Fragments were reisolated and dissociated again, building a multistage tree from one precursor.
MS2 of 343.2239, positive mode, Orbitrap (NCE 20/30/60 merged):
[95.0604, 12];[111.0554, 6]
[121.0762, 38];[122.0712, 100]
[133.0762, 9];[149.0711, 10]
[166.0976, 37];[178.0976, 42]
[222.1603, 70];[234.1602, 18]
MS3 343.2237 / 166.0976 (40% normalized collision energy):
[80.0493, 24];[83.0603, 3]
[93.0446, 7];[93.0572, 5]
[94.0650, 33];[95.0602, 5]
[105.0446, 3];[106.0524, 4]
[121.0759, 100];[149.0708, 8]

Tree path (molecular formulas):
C18H27N6O+, minus C10H15N3 gives C8H12N3O+
adduct: [M+H]+
formula: C18H26N6O
smiles: CC(C)(C)N1C(=O)CC(CNc2ncc(C)cn2)C1c1cnn(C)c1
